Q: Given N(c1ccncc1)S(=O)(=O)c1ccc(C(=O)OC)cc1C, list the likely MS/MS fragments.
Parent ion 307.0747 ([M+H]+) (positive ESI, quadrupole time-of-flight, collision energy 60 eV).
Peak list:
	67.0421;100
	77.0388;8 <C6H5+>
	78.0467;9
	89.0389;23 <C7H5+>
	90.0464;7 <C7H6+>
	91.0546;23 <C7H7+>
	93.0451;23 <C5H5N2+>
	94.0529;89 <C5H6N2+>
	96.0448;4
	103.0296;5
	105.0344;11 <C7H5O+>
	106.0411;7 <C7H6O+>
	121.0650;17 <C8H9O+>
	132.0562;4 <C9H8O+>
	134.0393;15
	183.0916;5
